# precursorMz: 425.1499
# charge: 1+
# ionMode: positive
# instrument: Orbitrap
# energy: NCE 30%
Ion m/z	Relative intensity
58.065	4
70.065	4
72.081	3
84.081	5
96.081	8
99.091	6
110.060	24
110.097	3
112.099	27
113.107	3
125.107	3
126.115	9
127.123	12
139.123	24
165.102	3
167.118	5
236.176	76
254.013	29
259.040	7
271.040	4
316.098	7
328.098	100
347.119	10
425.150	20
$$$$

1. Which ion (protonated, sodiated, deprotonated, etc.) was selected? [M+H]+
2. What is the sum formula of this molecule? C20H26Cl2N4O2
3. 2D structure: Cc1nc(CN2CCCN(C(C)C(=O)Nc3cccc(Cl)c3Cl)CC2)oc1C
